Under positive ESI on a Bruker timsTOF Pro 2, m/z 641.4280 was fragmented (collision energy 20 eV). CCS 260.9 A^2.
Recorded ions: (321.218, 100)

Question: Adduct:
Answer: [2M+H]+
Question: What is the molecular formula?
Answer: C18H28N2O3
Question: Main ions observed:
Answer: 321.218 C18H29N2O3+
Question: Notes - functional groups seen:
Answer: alcohol; methoxy; urea; benzene ring
Question: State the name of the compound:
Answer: 1-(4-hydroxycyclohexyl)-3-[4-(4-methoxyphenyl)butan-2-yl]urea
Question: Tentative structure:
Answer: COc1ccc(CCC(C)NC(=O)NC2CCC(O)CC2)cc1
